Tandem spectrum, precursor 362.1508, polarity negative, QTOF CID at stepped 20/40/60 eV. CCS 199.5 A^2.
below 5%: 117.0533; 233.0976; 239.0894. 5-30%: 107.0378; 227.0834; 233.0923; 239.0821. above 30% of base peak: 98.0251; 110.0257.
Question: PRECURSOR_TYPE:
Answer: [M-H]-
Question: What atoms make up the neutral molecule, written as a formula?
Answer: C21H21N3O3
Question: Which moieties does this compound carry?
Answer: amide, lactam, methoxy, benzene ring, indole
Question: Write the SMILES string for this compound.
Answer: COc1ccccc1N1CC(C(=O)NCc2cc3ccccc3[nH]2)CC1=O
